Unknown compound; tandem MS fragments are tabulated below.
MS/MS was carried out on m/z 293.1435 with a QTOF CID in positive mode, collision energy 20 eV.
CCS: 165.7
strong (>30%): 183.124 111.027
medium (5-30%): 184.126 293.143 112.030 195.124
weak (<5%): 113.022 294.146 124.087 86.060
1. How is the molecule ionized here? [M+H]+
2. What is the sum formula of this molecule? C14H20N4OS
3. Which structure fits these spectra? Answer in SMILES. CCn1cnnc1C1CN(Cc2ccc(C)s2)CCO1
